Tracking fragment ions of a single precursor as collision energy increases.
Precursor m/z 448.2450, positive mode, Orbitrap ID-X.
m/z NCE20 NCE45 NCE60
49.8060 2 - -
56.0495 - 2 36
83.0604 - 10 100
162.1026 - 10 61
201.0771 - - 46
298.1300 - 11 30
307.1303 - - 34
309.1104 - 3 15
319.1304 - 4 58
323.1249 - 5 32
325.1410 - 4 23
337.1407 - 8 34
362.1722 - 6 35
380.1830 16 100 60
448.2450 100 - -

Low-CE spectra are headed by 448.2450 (C24H30N7O2+); high-CE spectra are headed by 83.0604 (C4H7N2+).
Adduct: [M+H]+
What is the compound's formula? C24H29N7O2
Which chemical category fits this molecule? Piperazines
Connectivity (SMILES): CC(=O)c1c(C)c2cnc(Nc3ccc(N4CCNCC4)cn3)nc2n(C2CCCC2)c1=O
Name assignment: Palbociclib
